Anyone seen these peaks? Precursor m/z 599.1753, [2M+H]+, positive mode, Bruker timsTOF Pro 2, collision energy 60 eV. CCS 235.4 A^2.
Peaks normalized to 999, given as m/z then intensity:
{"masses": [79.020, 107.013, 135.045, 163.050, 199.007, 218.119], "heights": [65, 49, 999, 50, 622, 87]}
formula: C13H17NO5S
smiles: O=S(=O)(NCC1(O)CCC1)c1ccc2c(c1)OCCO2
